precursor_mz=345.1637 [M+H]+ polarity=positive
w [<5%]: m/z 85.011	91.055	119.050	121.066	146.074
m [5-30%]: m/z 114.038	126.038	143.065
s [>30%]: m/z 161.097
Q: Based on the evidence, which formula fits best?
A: C19H24N2O2S
Q: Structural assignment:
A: COc1ccc2c(c1)CCCC2CC(=O)NCCc1csc(C)n1
Q: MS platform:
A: Bruker timsTOF Pro 2
Q: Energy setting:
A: 40 eV
Q: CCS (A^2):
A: 178.5
